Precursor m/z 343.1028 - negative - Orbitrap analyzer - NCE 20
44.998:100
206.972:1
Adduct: [M+HCOO]-. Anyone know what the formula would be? C13H13F3N4O. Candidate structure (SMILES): FC(F)(F)c1cccc(-n2cc(CNC(=O)CC)nn2)c1.
